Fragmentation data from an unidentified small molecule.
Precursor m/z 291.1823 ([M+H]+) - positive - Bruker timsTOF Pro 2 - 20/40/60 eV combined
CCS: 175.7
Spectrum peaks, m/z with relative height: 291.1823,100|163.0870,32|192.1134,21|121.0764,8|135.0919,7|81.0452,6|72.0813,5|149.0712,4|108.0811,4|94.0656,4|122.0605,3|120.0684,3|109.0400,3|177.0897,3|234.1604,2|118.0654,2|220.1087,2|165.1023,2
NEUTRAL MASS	290.1743
PRECURSOR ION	C15H23N4O2+
FRAGMENTS	192.1134 C10H14N3O+; 163.0870 C9H11N2O+; 149.0712 C8H9N2O+; 135.0919 C8H11N2+; 121.0764 C7H9N2+; 94.0656 C6H8N+; 81.0452 C4H5N2+; 72.0813 C4H10N+
FORMULA	C15H22N4O2
GROUPS	amide, lactam, piperazine, pyrimidine
SMILES	CC(C)(C)c1ncc(C(=O)N2CC(=O)NCC2(C)C)cn1
